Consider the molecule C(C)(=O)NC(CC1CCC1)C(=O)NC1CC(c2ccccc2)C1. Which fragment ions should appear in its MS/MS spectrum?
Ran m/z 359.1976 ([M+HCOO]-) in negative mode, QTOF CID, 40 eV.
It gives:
141.1032 ... 4
150.0924 ... 3
165.1029 ... 3
166.0869 ... 2
167.1189 ... 80
209.1296 ... 6
271.1816 ... 100
313.1911 ... 6
